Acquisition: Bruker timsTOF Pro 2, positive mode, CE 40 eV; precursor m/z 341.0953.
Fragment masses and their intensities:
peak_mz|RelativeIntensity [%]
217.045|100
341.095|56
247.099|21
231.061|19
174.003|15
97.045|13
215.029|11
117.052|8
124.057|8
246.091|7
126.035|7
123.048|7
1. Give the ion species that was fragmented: [M+H]+
2. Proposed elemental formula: C13H16F4N2O2S
3. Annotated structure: CNS(=O)(=O)c1ccc(N2CCCC(C(F)(F)F)C2)c(F)c1
4. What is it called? 3-fluoro-N-methyl-4-[3-(trifluoromethyl)piperidin-1-yl]benzene-1-sulfonamide
